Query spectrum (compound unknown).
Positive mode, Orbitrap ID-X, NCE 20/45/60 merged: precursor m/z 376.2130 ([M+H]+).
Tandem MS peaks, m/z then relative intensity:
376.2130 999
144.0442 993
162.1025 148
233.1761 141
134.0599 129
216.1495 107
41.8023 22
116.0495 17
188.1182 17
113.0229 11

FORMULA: C22H25N5O
SMILES: O=C(NC1CCN(c2cc3c(nn2)CCCC3)CC1)c1cccc2[nH]ccc12
